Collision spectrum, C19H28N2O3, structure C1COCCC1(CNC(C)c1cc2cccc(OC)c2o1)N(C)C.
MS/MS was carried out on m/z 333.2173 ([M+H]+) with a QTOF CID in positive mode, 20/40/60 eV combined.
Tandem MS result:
strong (>30%): 175.076 [C11H11O2+]
medium (5-30%): 91.055 [C7H7+] 97.065 [C6H9O+] 115.055 [C9H7+] 132.057 [C9H8O+] 142.123 [C8H16NO+] 160.052 [C10H8O2+] 333.218 [C19H29N2O3+]
weak (<5%): 104.062 [C8H8+] 107.049 [C7H7O+] 117.070 [C9H9+] 131.050 [C9H7O+] 144.058 [C10H8O+] 147.081 [C10H11O+] 288.160 [C17H22NO3+]
CCS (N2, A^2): 178.8
